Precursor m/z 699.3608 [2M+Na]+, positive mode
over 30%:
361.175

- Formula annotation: C18H22N6O
- Assign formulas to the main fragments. 361.175 C18H22N6NaO+
- Instrument: Bruker timsTOF Pro 2
- Energy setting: 60 eV
- Collision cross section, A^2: 256.1
